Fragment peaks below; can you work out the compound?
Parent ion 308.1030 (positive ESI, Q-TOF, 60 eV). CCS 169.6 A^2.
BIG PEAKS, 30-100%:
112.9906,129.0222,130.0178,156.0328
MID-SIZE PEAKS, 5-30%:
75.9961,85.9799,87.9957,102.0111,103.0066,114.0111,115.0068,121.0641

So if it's [M+H]+, the molecule itself is 308.1030 - 1.0073 = 307.0957 Da.
Mass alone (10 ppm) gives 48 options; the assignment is C12H14ClN7O, error +2.9 ppm, RDBE 9.
Diagnostic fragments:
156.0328 C6H7ClN3+, loss of C6H8N4O
130.0178 C4H5ClN3+, loss of C8H10N4O
115.0068 C4H4ClN2+, loss of C8H11N5O
112.9906 C4H2ClN2+, loss of C8H13N5O
Bond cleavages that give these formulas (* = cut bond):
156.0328 *CN(C)c1ncc(Cl)cn1
130.0178 *N(*)c1ncc(Cl)cn1
115.0068 *c1ncc(Cl)cn1
112.9906 *c1ncc(Cl)cn1
ID: CN1CCn2c(CN(C)c3ncc(Cl)cn3)nnc2C1=O  FORMULA: C12H14ClN7O
